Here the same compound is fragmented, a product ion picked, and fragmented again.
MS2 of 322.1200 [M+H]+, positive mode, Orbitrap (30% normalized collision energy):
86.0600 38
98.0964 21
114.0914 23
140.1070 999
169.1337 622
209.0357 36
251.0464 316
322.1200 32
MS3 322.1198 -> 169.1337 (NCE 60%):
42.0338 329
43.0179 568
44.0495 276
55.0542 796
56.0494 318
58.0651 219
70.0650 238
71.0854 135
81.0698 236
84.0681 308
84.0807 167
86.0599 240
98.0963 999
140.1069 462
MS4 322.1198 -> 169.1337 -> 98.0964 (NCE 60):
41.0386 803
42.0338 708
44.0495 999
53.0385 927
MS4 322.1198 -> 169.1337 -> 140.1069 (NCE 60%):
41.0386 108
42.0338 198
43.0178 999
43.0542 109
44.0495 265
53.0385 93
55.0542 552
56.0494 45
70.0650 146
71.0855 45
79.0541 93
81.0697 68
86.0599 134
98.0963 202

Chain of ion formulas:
C13H19F3N3OS+ -(C4H2F3NS)-> C9H17N2O+ -(C3H5NO)-> C6H12N+
C13H19F3N3OS+ -(C4H2F3NS)-> C9H17N2O+ -(CH3N)-> C8H14NO+
Which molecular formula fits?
C13H18F3N3OS
Which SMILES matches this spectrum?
c1(CN2CCN(C(C)=O)CC2(C)C)ncc(C(F)(F)F)s1
